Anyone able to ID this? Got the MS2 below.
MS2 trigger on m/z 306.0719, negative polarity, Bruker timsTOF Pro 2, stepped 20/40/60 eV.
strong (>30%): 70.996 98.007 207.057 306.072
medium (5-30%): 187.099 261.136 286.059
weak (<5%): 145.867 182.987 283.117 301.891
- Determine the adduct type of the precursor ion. [M-H]-
- What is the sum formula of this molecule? C14H14FN3O2S
- Structure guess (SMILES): Cc1ncsc1C(=O)NCCNC(=O)c1ccccc1F
- Name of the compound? 2-fluoro-N-{2-[(4-methyl-1,3-thiazol-5-yl)formamido]ethyl}benzamide
